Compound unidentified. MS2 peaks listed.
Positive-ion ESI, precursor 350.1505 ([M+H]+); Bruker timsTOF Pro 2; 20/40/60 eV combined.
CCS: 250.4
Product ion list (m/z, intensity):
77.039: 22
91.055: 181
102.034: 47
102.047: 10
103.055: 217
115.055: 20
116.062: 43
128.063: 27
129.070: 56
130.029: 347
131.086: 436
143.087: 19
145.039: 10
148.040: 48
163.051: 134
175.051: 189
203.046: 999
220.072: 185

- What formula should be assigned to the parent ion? C20H20N3O3+
- What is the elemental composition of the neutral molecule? C20H19N3O3
- Common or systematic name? 2-(1,4-dioxo-1,2,3,4-tetrahydrophthalazin-2-yl)-N-(1-phenylcyclobutyl)acetamide
- Suggested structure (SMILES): O=C(Cn1[nH]c(=O)c2ccccc2c1=O)NC1(c2ccccc2)CCC1
